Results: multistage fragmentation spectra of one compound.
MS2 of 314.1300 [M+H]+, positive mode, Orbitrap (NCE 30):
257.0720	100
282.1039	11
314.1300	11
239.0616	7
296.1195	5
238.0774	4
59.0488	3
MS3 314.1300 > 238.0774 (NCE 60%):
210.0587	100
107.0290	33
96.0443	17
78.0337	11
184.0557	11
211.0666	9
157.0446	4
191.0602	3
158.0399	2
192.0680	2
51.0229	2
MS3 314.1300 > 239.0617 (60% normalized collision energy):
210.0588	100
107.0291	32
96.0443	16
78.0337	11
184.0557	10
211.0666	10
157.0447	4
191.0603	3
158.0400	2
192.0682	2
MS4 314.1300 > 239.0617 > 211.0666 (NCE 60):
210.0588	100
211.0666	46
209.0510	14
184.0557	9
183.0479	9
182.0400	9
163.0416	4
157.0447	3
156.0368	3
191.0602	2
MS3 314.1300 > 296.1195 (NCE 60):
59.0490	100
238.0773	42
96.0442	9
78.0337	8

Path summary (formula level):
C17H17FN3O2+ -(C3H8O2)-> C14H9FN3+
C17H17FN3O2+ -(C3H9NO)-> C14H8FN2O+ -(CO)-> C13H8FN2+
C17H17FN3O2+ -(H2O)-> C17H15FN3O+
FORMULA	C17H16FN3O2
SMILES	COCCNC(=O)c1nc2ccccn2c1-c1ccc(F)cc1
